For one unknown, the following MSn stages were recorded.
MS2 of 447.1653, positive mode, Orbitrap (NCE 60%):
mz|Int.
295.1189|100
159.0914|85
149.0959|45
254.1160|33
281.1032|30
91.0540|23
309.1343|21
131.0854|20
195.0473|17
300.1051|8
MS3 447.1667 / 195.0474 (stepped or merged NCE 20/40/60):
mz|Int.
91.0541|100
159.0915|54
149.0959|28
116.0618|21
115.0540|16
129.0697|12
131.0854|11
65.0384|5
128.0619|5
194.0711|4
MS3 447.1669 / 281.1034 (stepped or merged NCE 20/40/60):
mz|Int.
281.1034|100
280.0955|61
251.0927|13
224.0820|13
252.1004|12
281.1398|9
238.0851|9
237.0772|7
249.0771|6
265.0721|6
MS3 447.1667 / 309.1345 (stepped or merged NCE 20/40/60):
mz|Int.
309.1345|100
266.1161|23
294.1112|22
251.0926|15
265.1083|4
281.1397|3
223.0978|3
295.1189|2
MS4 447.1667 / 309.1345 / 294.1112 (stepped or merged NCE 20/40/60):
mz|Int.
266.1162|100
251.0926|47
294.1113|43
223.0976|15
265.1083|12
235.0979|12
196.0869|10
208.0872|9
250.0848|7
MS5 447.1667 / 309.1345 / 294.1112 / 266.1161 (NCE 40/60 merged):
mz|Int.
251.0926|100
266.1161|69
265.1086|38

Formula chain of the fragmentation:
C24H23N4O5+, minus C9H10O3 gives C15H13N4O2+
C24H23N4O5+, minus C7H6O3 gives C17H17N4O2+, minus CH3 gives C16H14N4O2+, minus CO gives C15H14N4O+
ADDUCT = [M+H]+
FORMULA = C24H22N4O5
SMILES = COc1ccc2nc(-c3ccc(C)c(NC(=O)C(C)Oc4ccc5c(c4)OCO5)c3)cn2n1
